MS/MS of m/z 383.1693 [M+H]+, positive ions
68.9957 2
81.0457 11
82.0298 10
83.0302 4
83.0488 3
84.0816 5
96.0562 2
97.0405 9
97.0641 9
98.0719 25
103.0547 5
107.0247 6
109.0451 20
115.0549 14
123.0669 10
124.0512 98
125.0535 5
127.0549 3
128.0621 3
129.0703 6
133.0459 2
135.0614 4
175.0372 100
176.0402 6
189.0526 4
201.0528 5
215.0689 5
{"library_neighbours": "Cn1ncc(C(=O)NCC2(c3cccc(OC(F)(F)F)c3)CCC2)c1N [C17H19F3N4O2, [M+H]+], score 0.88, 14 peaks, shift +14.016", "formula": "C18H21F3N4O2", "fragments": "175.0372 C8H6F3O+, 123.0669 C5H7N4+, 98.0719 C4H8N3+", "smiles": "Cn1ncc(C(=O)N2CCCC2(C)Cc2ccc(OC(F)(F)F)cc2)c1N", "instrument": "Bruker timsTOF Pro 2", "collision_energy": "60 eV", "ccs": "182.6"}
